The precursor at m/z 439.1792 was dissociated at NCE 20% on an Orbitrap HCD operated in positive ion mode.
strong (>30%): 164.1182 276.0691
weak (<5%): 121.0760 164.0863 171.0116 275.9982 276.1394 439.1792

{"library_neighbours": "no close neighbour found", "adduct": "[M+H]+", "formula": "C23H26N4O3S", "smiles": "COc1ccc(S(=O)(=O)Nc2ccc(CN3CCN(c4ccccn4)CC3)cc2)cc1"}
